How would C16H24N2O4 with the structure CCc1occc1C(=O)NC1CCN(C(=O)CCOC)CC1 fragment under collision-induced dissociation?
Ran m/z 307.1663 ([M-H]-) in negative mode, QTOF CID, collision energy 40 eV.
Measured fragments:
m/z 95.0505; 100 [C6H7O-] / 247.1444; 44 [C14H19N2O2-] / 260.1170; 41 [C14H16N2O3-] / 137.0485; 26 [C7H7NO2-] / 138.0545; 22 [C7H8NO2-] / 292.1430; 18 [C15H20N2O4-] / 234.1015; 18 [C12H14N2O3-] / 122.0229; 12.
Ion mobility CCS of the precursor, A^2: 182.3
